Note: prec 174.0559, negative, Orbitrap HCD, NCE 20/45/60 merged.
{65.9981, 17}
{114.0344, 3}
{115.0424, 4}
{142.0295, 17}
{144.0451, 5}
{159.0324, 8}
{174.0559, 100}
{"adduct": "[M-H]-", "neutral_mass": "175.0633", "candidate_formulas": "C10H9NO2 (-0.9 ppm), C5H10ClN5 (+4.0 ppm)", "formula": "C10H9NO2", "class": "Indolecarboxylic acids and derivatives", "np_class": "Alkaloids; Tryptophan alkaloids", "smiles": "COC(=O)c1c[nH]c2ccccc12", "name": "Methyl indole-3-carboxylate"}
